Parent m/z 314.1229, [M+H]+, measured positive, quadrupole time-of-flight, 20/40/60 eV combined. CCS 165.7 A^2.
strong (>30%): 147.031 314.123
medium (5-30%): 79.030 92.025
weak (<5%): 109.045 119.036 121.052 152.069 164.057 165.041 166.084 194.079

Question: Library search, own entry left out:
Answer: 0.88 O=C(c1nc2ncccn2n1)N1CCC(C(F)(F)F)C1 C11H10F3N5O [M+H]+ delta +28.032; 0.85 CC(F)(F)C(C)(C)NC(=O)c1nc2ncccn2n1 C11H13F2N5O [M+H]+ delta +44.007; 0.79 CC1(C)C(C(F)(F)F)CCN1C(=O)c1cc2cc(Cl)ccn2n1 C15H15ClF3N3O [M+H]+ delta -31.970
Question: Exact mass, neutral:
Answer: 313.1150
Question: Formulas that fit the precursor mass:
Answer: C13H14F3N5O (+1.8 ppm), C15H15N5O3 (-6.0 ppm), C15H17F2NO4 (+9.8 ppm); 37 CHNOPSFCl formulas within 10 ppm
Question: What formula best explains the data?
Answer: C13H14F3N5O
Question: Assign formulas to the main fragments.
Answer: 166.084 C7H11F3N+, 147.031 C6H3N4O+
Question: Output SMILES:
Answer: O=C(c1nc2ncccn2n1)N1CCCCCC1C(F)(F)F
